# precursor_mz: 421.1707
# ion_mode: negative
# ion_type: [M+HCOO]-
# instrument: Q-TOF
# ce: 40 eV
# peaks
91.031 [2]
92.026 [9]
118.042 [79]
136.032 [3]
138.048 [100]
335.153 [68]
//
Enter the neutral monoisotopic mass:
376.1722
What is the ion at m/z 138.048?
C6H5FN3-
Which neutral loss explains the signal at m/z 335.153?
CH4F2O2
What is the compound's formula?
C16H23F3N4O3
What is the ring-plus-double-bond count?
6
Suggested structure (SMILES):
CC1CN(C(=O)NCc2nccn2CC(F)(F)F)CC2(CCOC2C)O1
